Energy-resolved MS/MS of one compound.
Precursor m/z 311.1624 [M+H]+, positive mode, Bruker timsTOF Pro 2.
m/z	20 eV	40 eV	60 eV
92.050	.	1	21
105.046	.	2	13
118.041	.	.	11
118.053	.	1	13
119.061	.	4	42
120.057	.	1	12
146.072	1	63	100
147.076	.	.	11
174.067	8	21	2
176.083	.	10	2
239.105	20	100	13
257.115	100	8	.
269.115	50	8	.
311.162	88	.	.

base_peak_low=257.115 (C12H13N6O+); base_peak_high=146.072 (C8H8N3+)
Annotate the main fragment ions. 269.115 C13H13N6O+, 257.115 C12H13N6O+, 239.105 C12H11N6+, 174.067 C9H8N3O+, 146.072 C8H8N3+, 120.057 C6H6N3+, 119.061 C7H7N2+, 118.053 C7H6N2+. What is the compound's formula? C16H18N6O. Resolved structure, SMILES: Cc1cc(C(=O)Nc2ccnn2CC2CC2)c2cnn(C)c2n1.
